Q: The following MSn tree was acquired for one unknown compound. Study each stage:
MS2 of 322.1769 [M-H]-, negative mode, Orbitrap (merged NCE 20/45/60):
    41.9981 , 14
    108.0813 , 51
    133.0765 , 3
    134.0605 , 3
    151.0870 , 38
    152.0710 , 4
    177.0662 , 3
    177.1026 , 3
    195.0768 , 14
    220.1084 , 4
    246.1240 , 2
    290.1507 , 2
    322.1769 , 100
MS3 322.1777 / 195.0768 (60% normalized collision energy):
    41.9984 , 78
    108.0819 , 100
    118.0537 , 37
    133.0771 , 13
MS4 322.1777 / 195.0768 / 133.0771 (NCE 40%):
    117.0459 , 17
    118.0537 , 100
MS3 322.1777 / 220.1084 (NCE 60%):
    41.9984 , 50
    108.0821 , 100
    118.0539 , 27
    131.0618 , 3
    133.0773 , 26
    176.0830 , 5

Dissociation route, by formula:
C16H24N3O4-, minus C5H10O2 gives C11H14N3O2-
Neutral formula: C16H25N3O4. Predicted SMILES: C(N)(=O)c1c(C)[nH]c(C(=O)N2CCOCC2CCOC)c1CC.
